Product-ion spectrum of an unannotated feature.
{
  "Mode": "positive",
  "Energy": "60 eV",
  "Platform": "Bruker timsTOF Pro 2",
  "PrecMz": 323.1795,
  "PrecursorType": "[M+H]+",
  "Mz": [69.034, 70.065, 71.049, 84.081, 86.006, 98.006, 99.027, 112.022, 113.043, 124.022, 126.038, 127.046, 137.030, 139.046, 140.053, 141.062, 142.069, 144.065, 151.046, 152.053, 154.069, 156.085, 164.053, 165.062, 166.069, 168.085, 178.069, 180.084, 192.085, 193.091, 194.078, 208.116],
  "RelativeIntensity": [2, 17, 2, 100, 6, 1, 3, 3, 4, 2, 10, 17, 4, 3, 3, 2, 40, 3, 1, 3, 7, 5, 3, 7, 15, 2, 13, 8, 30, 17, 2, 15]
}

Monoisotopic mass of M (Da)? 322.1715. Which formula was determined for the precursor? C17H27N2O2S+. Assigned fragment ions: 193.091 C11H15NS+, 192.085 C11H14NS+, 142.069 C7H12NS+, 84.081 C5H10N+, 70.065 C4H8N+. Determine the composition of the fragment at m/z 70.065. C4H8N+. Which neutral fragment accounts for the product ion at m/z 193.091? C6H12NO2. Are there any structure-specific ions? 84.081 = tetrahydropyridinium (piperidine type). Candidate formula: C17H26N2O2S. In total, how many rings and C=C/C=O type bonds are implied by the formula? 6. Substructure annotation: amide, piperidine, thiazole. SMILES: CC(C)(C)c1csc(C2CCCCN2C(=O)C2CCOC2)n1.
